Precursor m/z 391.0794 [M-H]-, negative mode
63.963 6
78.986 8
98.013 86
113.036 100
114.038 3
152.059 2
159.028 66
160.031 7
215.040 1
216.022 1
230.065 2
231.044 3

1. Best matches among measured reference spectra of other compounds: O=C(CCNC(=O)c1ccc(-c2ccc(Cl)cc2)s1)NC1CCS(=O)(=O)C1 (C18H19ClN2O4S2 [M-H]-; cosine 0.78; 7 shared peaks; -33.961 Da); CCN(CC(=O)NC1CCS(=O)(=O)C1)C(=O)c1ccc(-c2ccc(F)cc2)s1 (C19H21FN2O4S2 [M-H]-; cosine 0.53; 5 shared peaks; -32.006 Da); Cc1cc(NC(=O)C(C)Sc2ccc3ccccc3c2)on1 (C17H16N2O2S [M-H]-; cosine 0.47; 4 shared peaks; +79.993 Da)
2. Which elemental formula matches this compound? C18H20N2O4S2
3. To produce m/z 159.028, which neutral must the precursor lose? C8H12N2O4S
4. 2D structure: c1(-c2ccccc2)ccc(C(=O)N(C)CC(=O)NC2CCS(=O)(=O)C2)s1
5. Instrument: Bruker timsTOF Pro 2
6. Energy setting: 40 eV
7. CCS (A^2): 197.8
